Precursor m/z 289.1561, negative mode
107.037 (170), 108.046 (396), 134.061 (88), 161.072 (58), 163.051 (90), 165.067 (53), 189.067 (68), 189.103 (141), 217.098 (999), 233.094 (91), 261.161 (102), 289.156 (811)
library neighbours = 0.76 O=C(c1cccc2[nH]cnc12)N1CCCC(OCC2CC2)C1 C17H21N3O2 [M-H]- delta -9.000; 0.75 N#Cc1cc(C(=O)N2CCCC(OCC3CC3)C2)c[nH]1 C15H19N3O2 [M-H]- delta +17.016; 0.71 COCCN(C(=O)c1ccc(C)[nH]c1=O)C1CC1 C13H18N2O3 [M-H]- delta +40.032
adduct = [M-H]-
formula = C16H22N2O3
smiles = Cc1cc(C(=O)N2CCCC(OCC3CC3)C2)cc(O)n1
name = 4-[3-(cyclopropylmethoxy)piperidine-1-carbonyl]-6-methylpyridin-2-ol
instrument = Bruker timsTOF Pro 2
collision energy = 40 eV
ccs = 172.0
